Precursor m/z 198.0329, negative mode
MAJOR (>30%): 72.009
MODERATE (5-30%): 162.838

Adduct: [M-H]-
Formula: C9H10ClNO2
Fragments: 72.009 C2H2NO2-
Name: Fenclonine
Smiles: NC(Cc1ccc(Cl)cc1)C(=O)O
Instrument: Orbitrap ID-X
Collision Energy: NCE 60
